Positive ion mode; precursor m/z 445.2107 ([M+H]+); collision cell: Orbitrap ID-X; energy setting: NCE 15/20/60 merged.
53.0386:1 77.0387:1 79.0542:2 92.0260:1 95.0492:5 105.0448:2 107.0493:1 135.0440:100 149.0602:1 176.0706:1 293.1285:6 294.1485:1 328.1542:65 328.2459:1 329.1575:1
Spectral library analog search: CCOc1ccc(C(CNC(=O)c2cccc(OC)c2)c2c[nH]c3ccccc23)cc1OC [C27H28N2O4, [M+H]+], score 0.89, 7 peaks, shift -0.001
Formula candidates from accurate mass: C27H28N2O4 (-3.3 ppm), C19H37FO6S2 (+4.2 ppm), C21H42Cl2OS2 (-4.5 ppm); 78 CHNOPSFCl formulas within 5 ppm
Which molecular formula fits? C27H28N2O4
Main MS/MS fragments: 328.1542 C19H22NO4+, 293.1285 C18H17N2O2+, 135.0440 C8H7O2+, 95.0492 C6H7O+
Which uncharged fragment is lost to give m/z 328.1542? C8H7N
Structurally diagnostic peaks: 135.0440 = methylenedioxybenzyl or methoxybenzoyl
Rings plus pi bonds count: 15
Annotated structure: C(NC(=O)c1ccccc1OC)C(c1ccc(OCC)c(OC)c1)c1c[nH]c2ccccc12
